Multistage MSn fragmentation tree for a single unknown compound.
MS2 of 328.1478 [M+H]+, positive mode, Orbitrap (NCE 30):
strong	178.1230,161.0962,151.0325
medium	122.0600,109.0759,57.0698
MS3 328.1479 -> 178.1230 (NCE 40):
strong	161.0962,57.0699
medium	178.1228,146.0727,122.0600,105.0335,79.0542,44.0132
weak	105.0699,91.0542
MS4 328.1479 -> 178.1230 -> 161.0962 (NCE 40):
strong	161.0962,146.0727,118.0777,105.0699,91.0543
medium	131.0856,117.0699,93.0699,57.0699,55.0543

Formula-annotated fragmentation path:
C18H22N3OS+ -(C7H6N2S)-> C11H16NO+ -(H3N)-> C11H13O+
Formula	C18H21N3OS
Smiles	CC(C)(C)c1ccc(C(=O)NC(=S)Nc2ccc(N)cc2)cc1
Name	Tenovin-3
